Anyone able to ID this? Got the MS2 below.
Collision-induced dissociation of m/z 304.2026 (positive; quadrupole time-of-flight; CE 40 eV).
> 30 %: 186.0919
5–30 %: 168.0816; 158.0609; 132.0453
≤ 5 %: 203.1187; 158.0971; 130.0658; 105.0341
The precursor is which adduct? [M+H]+. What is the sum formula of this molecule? C17H25N3O2. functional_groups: amide; secondary amine; aniline nitrogen; benzene ring; piperidine. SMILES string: CC1(CNC2CCCN(c3ccccc3C(N)=O)C2)COC1. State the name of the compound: 2-(3-{[(3-methyloxetan-3-yl)methyl]amino}piperidin-1-yl)benzamide.
